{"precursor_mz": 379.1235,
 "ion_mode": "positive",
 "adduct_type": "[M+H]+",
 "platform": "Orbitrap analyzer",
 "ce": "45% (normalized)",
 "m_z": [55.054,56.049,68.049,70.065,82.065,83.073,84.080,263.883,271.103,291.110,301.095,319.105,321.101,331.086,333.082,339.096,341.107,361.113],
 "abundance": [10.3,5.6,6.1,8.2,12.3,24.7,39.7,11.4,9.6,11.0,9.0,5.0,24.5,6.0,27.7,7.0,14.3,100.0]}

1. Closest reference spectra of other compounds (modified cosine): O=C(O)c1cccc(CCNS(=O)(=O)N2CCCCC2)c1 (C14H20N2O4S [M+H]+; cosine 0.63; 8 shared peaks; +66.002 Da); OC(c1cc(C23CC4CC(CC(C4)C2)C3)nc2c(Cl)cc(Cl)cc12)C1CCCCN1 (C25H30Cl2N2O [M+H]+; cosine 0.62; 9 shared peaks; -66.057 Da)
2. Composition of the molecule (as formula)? C17H16F6N2O
3. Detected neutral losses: H2O (water) to 361.113
4. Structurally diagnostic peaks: 84.080 = tetrahydropyridinium (piperidine type)
5. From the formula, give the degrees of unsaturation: 8
6. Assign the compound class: Quinolines and derivatives / 4-quinolinemethanols
7. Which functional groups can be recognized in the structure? alcohol, secondary amine, benzene ring, pyridine, piperidine, trifluoromethyl
8. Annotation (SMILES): OC(c1cc(C(F)(F)F)nc2c(C(F)(F)F)cccc12)C1CCCCN1
9. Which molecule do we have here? mefloquine
